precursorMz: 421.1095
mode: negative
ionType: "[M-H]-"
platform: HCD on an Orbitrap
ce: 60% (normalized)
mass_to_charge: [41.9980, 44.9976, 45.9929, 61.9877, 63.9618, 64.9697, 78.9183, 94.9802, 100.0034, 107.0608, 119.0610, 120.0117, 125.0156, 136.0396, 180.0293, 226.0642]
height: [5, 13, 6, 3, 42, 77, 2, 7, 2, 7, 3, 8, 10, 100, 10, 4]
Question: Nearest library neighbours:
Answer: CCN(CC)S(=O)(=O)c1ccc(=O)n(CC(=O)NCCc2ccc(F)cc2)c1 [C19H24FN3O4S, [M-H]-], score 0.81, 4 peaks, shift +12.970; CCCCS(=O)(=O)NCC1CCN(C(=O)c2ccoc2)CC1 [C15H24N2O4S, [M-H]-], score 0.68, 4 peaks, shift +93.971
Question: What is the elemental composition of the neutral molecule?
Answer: C19H23ClN4O3S
Question: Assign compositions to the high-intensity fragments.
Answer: 125.0156 C7H6Cl-, 120.0117 C3H6NO2S-, 107.0608 C6H7N2-, 64.9697 HO2S-, 63.9618 O2S-
Question: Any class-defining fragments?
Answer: 41.9980 = cyanate
Question: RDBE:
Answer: 10
Question: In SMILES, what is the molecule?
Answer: O=C(Cc1ccccc1Cl)NCCS(=O)(=O)N1CCN(c2ccccn2)CC1
